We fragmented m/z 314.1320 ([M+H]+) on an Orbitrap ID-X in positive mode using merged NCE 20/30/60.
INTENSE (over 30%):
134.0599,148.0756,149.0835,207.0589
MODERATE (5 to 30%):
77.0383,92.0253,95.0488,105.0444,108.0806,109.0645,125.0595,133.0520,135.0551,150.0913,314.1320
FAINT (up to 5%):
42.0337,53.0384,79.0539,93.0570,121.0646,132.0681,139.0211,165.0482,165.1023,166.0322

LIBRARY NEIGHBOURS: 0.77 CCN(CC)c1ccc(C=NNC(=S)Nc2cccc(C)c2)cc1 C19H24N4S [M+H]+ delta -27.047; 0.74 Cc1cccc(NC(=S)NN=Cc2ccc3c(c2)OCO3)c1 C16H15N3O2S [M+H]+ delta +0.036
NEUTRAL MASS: 313.1249
CANDIDATE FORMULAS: C17H19N3OS (-0.5 ppm), C15H21FNO3P (+1.3 ppm), C13H22ClF2NO3 (-2.9 ppm), C19H20ClNO (+4.4 ppm); 16 CHNOPSFCl formulas within 5 ppm
FORMULA: C17H19N3OS
PRECURSOR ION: C17H20N3OS+
SMILES: COc1ccc(C(C)=NNC(=S)Nc2cccc(C)c2)cc1
